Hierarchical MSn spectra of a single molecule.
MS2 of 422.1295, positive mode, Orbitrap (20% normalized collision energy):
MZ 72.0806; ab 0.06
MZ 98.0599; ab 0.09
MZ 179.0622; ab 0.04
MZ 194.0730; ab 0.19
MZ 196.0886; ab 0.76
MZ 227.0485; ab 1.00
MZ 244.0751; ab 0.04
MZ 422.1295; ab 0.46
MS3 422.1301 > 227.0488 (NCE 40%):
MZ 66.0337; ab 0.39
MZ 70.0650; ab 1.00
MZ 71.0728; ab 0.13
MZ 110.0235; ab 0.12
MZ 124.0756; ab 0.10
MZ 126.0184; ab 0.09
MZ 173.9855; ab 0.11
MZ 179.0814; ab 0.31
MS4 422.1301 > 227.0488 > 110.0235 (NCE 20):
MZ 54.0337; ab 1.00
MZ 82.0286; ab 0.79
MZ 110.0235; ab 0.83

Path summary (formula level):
C20H25ClN3O3S+ -(C11H14ClN)-> C9H11N2O3S+
ADDUCT: [M+H]+
FORMULA: C20H24ClN3O3S
SMILES: O=C(c1cc(S(=O)(=O)N2CCCC2Cc2ccccc2Cl)c[nH]1)N1CCCC1
